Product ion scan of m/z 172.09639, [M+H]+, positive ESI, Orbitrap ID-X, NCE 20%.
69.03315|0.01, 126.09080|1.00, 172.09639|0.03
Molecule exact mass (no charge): 171.0895. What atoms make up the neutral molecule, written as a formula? C8H13NO3. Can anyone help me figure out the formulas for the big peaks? 126.09080 C7H12NO+. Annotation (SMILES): CCC(C(=O)O)N1CCCC1=O.
